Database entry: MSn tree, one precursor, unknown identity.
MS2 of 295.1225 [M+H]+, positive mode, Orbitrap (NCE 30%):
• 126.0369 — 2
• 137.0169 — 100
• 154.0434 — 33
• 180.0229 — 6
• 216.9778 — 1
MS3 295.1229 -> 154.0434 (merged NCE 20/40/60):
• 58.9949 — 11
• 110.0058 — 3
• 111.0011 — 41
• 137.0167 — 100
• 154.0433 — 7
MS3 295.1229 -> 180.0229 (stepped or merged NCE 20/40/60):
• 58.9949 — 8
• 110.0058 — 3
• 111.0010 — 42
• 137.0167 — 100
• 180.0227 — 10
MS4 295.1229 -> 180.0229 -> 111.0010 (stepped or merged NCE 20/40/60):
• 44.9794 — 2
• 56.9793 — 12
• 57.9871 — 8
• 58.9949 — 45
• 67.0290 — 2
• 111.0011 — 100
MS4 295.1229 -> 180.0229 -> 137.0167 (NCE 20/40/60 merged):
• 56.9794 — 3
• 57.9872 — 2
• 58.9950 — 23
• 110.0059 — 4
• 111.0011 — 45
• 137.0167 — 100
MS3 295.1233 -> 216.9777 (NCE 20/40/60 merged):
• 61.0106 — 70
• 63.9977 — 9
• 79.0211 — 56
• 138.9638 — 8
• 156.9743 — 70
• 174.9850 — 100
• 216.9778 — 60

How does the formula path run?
C13H19N4O2S+ -(C7H11NO2)-> C6H8N3S+
C13H19N4O2S+ -(C6H13NO)-> C7H6N3OS+ -(CHNO)-> C6H5N2S+
Q: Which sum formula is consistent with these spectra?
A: C13H18N4O2S
Q: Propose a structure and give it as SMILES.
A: O=C(NCc1cn2ccsc2n1)NC1CCC(O)CC1
